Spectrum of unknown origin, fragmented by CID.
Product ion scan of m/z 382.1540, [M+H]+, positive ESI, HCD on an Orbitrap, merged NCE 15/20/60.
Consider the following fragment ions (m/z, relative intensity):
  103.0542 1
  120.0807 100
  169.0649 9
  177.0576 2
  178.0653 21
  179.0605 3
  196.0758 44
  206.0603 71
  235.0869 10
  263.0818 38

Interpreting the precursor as [M+H]+ gives M = 382.1540 - 1.0073, i.e. 381.1467 Da.
Neutral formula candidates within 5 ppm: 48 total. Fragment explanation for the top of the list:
C17H16FN9O +1.4 ppm, 87%
C14H17F2N9O2 -1.6 ppm, 76%
C10H24N9O3PS +1.8 ppm, 84%
C24H19N3O2 -2.6 ppm, 100%
C15H21FN7O2P -2.9 ppm, 76%
m/z 263.0818 fits C24H19N3O2 (as C16H11N2O2+) and rules out C17H16FN9O.
Preferred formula C24H19N3O2 -- -2.6 ppm, RDBE 17, strongest fragment support.
What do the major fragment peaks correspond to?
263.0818 C16H11N2O2+, loss of C8H9N
206.0603 C14H8NO+, loss of C10H12N2O
196.0758 C13H10NO+, loss of C11H10N2O
178.0653 C13H8N+, loss of C11H12N2O2
120.0807 C8H10N+, loss of C16H10N2O2
Output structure N#Cc1ccccc1-c1ccccc1C(=O)NCC(=O)N1CCc2ccccc21, formula C24H19N3O2.
